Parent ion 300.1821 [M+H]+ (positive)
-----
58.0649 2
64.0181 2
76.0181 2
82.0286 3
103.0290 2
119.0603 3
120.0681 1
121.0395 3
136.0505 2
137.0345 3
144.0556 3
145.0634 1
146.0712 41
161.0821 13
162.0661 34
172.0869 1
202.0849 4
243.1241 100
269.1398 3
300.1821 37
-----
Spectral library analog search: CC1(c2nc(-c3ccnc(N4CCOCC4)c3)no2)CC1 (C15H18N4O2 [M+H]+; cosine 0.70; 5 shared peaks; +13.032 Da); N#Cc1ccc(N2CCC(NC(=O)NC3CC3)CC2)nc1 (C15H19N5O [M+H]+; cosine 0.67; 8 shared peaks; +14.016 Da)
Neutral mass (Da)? 299.1746
Elemental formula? C16H21N5O
How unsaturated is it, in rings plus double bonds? 9
SMILES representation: CN1CCN(c2ccc(-c3noc(CC4CC4)n3)cn2)CC1
MS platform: Orbitrap ID-X, MSn scans merged into one pseudo-MS2
Collision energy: NCE 15/20/30/40/60 merged
